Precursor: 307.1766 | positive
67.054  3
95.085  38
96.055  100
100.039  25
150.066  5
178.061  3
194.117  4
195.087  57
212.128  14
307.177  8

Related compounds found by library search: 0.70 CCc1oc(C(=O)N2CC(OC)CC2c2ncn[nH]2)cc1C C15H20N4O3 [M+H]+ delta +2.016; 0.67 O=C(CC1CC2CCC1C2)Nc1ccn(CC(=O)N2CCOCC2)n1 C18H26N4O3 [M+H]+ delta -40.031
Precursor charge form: [M+H]+
Formula: C15H22N4O3
Double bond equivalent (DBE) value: 7
Contained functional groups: amide, lactam, alcohol, pyrazole
Q: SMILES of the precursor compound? O=C(NC1CCC(CO)CC1)C1CC(=O)N(c2cn[nH]c2)C1
Instrument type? Orbitrap ID-X
Collision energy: 30% (normalized)
